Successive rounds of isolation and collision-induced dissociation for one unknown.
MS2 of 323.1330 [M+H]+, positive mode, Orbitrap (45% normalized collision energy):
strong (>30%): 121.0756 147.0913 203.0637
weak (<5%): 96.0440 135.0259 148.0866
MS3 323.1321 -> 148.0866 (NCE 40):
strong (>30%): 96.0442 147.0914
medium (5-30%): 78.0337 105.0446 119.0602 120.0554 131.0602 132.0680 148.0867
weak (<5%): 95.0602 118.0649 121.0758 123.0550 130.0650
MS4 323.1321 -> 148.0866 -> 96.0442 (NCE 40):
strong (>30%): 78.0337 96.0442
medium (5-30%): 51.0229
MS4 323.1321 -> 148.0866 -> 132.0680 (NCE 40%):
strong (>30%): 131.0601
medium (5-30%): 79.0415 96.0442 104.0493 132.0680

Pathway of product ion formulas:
C18H19N4S+ -(C10H9NS)-> C8H10N3+ -(H2N)-> C8H8N2+
{"formula": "C18H18N4S", "smiles": "c1ccccc1-c1csc(N2CCN(c3ccccn3)CC2)n1"}
